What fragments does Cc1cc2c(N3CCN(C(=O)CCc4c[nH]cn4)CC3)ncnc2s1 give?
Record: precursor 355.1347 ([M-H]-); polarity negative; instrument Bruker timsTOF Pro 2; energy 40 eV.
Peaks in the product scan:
m/z 121.0413 (I 13.4) "C6H5N2O-",
m/z 164.0289 (I 83.1) "C7H6N3S-",
m/z 177.0512 (I 2.1),
m/z 190.0455 (I 15.2) "C9H8N3S-",
m/z 233.0872 (I 100.0) "C11H13N4S-"
Collision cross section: 194.7
